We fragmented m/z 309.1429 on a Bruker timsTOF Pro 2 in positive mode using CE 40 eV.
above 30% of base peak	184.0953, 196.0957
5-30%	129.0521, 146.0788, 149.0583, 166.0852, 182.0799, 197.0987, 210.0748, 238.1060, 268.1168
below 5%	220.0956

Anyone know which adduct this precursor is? [M+H]+. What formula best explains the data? C13H19F3N2O3. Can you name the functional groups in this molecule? amide; alcohol; trifluoromethyl. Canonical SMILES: CC(=O)N1CC(C(=O)N2CCCC(O)(C(F)(F)F)CC2)C1.
